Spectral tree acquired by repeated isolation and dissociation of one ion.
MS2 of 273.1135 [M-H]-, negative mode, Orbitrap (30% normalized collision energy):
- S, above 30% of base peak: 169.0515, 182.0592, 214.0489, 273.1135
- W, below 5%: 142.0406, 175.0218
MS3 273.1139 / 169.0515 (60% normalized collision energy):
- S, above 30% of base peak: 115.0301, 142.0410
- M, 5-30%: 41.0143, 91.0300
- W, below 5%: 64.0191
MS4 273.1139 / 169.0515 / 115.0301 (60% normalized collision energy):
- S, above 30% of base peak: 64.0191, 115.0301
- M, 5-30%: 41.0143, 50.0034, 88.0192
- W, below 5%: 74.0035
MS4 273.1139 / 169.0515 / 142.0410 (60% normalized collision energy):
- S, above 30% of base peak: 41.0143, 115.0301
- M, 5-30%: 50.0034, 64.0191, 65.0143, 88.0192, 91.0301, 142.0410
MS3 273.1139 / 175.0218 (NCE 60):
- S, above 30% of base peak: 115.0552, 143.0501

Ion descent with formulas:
C17H13N4-, minus C8H8 gives C9H5N4-, minus C2H2N2 gives C7H3N2-
C17H13N4-, minus C8H8 gives C9H5N4-, minus CHN gives C8H4N3-
formula	C17H14N4
name	Senexin A
smiles	N#Cc1ccc2ncnc(NCCc3ccccc3)c2c1
